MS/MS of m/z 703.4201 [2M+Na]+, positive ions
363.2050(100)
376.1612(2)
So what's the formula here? C21H28N2O2
Q: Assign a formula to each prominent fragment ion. 363.2050 C21H28N2NaO2+
Which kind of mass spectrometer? Bruker timsTOF Pro 2
Energy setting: 40 eV
CCS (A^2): 261.6
